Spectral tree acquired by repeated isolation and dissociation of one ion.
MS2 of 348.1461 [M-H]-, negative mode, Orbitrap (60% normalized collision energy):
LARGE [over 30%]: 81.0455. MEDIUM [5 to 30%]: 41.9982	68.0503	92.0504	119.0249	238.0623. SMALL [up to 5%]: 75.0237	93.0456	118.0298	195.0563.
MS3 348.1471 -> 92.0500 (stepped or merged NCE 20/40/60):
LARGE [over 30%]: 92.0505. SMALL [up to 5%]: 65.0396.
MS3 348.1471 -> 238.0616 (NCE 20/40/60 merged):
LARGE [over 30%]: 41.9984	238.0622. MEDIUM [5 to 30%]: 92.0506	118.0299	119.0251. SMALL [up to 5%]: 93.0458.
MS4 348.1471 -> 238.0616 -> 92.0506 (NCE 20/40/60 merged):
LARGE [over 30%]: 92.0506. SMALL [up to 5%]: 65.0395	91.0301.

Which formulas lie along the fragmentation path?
C19H18N5O2- -(C13H12N4O2)-> C6H6N-
C19H18N5O2- -(C6H10N2)-> C13H8N3O2- -(C7H2N2O2)-> C6H6N-
FORMULA: C19H19N5O2
SMILES: CCn1nc(C)cc1C(=O)Nc1cccc(C(=O)Nc2ccccn2)c1
